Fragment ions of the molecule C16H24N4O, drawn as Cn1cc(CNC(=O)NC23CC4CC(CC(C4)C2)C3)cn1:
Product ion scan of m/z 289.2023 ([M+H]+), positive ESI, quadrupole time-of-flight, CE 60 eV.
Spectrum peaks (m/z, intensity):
77.039 = 0.199
79.055 = 0.266 <C6H7+>
83.061 = 0.486 <C4H7N2+>
91.055 = 0.201
93.070 = 0.300 <C7H9+>
95.061 = 1.000 <C5H7N2+>
135.118 = 0.373 <C10H15+>
138.067 = 0.263 <C6H8N3O+>
Ion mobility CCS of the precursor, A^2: 171.6
